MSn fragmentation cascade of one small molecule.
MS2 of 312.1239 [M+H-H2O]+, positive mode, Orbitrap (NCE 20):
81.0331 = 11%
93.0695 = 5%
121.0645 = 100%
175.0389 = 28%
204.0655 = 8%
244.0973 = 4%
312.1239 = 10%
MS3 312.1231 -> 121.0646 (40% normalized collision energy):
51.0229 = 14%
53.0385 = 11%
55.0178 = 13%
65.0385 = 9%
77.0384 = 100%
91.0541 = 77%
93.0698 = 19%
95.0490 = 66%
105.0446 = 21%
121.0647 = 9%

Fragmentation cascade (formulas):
C18H18NO4+ -(C10H9NO3)-> C8H9O+
FORMULA	C18H19NO5
SMILES	COc1cccc2cc(C(=O)NCC(C)(O)Cc3ccco3)oc12
